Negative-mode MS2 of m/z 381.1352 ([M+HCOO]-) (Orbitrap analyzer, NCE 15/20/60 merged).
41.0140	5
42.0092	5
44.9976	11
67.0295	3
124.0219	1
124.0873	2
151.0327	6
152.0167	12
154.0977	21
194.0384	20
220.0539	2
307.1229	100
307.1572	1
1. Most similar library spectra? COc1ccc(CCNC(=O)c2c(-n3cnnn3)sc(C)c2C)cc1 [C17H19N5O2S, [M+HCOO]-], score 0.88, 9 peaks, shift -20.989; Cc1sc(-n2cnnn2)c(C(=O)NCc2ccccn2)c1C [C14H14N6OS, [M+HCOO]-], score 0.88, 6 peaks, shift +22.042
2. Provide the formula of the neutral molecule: C14H20N6O2S
3. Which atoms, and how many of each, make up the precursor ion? C15H21N6O4S-
4. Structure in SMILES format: C(CN1CCOCC1)NC(=O)c1c(-n2cnnn2)sc(C)c1C
